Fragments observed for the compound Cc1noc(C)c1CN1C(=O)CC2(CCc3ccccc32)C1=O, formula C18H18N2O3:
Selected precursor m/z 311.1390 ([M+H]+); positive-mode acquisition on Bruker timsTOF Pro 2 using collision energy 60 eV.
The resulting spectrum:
68.050 (6, C4H6N+), 91.056 (4, C7H7+), 93.045 (4, C5H5N2+), 94.030 (6, C5H4NO+), 110.061 (8, C6H8NO+), 111.055 (7, C5H7N2O+), 115.055 (29, C9H7+), 116.063 (5, C9H8+), 117.072 (5, C9H9+), 127.055 (35, C10H7+), 128.063 (100, C10H8+), 129.070 (75, C10H9+), 131.086 (10, C10H11+), 132.082 (6, C9H10N+), 139.065 (6, C7H9NO2+), 157.064 (5, C11H9O+)
Collision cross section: 172.4
